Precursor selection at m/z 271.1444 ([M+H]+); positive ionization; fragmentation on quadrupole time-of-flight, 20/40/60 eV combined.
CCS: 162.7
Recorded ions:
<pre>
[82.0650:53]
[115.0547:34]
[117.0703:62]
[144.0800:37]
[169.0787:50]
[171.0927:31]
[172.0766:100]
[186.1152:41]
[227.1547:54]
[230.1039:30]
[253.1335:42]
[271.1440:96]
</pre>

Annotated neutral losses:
H2O (water) to 253.1335
Assigned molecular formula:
C16H18N2O2
Proposed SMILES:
CCc1cccc2[nH]c(C(=O)NC34COCC3C4)cc12
Compound:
rac-4-ethyl-N-[(1R,5R)-3-oxabicyclo[3.1.0]hexan-1-yl]-1H-indole-2-carboxamide
